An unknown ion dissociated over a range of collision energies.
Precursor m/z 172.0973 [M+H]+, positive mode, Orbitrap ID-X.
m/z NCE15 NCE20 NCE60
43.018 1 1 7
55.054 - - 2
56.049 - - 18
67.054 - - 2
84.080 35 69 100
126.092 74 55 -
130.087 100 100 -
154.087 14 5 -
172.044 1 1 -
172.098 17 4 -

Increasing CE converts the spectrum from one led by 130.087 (C6H12NO2+) to one led by 84.080 (C5H10N+).
FRAGMENTS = 154.087 C8H12NO2+; 130.087 C6H12NO2+; 126.092 C7H12NO+; 84.080 C5H10N+; 56.049 C3H6N+
FORMULA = C8H13NO3
SMILES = CC(=O)N1CCCCC1C(=O)O
NAME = 1-acetylpiperidine-2-carboxylic acid
